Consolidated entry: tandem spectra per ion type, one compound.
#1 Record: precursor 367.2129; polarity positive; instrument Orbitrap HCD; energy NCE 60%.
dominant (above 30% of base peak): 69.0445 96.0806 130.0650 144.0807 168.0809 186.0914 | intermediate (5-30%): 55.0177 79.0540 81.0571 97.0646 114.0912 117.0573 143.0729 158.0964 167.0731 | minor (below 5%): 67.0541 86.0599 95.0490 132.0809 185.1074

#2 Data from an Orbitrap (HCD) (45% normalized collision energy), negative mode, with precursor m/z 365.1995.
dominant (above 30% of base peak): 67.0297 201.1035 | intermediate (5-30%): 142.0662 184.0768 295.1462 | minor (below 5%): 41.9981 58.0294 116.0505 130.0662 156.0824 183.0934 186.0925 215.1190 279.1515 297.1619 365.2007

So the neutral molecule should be 366.2056 from 367.2129 as [M+H]+; 366.2068 from 365.1995 as [M-H]-.
FORMULA	C21H26N4O2
FRAGMENTS	from the [M+H]+ precursor, 186.0914 C12H12NO+, 168.0809 C12H10N+, 130.0650 C9H8N+, 96.0806 C6H10N+, 69.0445 C3H5N2+
SMILES	O=C(CCCc1c[nH]c2ccccc12)NC1CC(Cn2ccnc2)CC1O
